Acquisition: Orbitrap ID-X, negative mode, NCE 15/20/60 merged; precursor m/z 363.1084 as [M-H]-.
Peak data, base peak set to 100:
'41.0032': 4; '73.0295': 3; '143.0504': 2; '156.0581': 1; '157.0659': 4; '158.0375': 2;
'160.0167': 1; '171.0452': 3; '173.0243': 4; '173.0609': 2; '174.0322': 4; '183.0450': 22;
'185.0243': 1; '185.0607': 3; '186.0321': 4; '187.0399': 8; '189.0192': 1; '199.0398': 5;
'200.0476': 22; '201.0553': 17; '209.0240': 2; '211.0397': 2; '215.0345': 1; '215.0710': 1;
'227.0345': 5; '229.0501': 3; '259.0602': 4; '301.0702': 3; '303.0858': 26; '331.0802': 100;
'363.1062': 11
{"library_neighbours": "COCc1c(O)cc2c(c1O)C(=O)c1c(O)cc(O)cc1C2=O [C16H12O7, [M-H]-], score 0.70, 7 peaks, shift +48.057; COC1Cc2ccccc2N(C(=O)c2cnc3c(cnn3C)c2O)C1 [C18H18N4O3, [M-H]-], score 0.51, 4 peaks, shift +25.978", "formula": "C18H20O8", "fragments": "303.0858 C16H15O6-; 227.0345 C13H7O4-; 201.0553 C12H9O3-; 200.0476 C12H8O3-; 199.0398 C12H7O3-; 187.0399 C11H7O3-; 183.0450 C12H7O2-; 173.0243 C10H5O3-", "class": "Indanes / Indanones", "smiles": "COC(=O)CC1CC2(C(=O)c3c(O)cccc3C2(O)C(=O)OC)C(C)O1"}
